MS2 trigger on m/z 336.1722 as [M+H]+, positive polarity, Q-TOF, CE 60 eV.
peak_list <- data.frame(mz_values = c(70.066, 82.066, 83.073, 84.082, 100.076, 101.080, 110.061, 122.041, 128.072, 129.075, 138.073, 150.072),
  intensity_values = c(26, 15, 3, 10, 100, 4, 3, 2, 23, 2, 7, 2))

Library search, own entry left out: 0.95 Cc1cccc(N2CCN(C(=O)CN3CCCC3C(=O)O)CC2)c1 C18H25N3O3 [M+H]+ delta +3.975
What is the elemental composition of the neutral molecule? C17H22FN3O3
Main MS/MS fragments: 138.073 C8H9FN+; 128.072 C6H10NO2+; 100.076 C5H10NO+; 84.082 C5H10N+; 82.066 C5H8N+; 70.066 C4H8N+
Groups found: carboxylic acid, amide, tertiary amine, aniline nitrogen, benzene ring, piperazine, pyrrolidine
Molecular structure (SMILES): O=C(O)C1CCCN1CC(=O)N1CCN(c2ccccc2F)CC1
